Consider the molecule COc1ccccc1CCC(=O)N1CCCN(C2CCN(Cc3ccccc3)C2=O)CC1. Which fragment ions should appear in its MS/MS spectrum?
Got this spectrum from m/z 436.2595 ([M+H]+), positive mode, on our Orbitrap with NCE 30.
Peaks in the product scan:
121.0645 26 C8H9O+ / 127.1226 40 C7H15N2+ / 217.1335 39 C13H17N2O+ / 220.1331 141 C13H18NO2+ / 231.1492 35 C14H19N2O+ / 274.1913 1000 C16H24N3O+ / 289.1910 64 C17H25N2O2+ / 436.2590 113 C26H34N3O3+
